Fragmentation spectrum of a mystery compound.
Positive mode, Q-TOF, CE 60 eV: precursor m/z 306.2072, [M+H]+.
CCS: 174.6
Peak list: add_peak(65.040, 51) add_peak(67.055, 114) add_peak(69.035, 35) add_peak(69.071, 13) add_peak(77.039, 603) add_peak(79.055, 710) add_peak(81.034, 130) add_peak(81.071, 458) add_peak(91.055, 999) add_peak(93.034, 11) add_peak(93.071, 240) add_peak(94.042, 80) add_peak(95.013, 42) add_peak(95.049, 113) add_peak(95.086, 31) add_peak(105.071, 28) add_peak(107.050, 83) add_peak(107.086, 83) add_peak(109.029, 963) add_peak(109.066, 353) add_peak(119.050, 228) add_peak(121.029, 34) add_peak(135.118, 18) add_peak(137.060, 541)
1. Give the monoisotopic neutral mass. 305.1991
2. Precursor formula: C18H28NO3+
3. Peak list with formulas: 109.029 C6H5O2+, 91.055 C7H7+, 79.055 C6H7+
4. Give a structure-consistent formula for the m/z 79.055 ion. C6H7+
5. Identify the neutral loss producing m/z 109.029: C12H23NO
6. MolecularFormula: C18H27NO3
7. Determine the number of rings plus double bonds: 6
8. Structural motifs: amide, furan
9. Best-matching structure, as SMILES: CC(C)c1ccoc1C(=O)NCC1CCC2(CCCCC2)O1
